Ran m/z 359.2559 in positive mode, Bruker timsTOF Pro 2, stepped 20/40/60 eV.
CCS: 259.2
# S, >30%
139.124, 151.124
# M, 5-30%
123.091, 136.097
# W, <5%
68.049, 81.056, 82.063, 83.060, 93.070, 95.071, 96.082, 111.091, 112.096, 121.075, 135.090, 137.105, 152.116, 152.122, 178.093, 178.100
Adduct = [M+H]+
Formula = C19H30N6O
Smiles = CCc1nn(C)c(CC)c1CNCC1CC(=O)N(C)C1c1cnn(C)c1
